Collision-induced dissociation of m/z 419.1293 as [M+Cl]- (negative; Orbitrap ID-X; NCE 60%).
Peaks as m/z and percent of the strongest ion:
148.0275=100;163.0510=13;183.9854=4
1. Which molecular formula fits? C20H21FN4O3
2. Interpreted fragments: 163.0510 C8H7N2O2-
3. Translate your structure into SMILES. Cn1c(=O)oc2cc(NC(=O)NCC3CCN(c4ccc(F)cc4)C3)ccc21
